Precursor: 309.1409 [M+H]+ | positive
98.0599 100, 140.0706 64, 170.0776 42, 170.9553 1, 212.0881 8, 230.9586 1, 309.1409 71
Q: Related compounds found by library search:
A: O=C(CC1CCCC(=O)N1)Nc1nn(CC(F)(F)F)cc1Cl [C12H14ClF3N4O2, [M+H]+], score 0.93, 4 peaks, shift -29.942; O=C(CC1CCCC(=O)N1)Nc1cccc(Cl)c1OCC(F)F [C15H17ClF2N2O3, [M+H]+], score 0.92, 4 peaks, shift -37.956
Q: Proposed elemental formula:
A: C16H18F2N2O2
Q: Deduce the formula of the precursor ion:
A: C16H19F2N2O2+
Q: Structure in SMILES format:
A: O=C1CCCC(CC(=O)N2CCCc3cc(F)c(F)cc32)N1
Q: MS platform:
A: Orbitrap ID-X
Q: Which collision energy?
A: 20% (normalized)
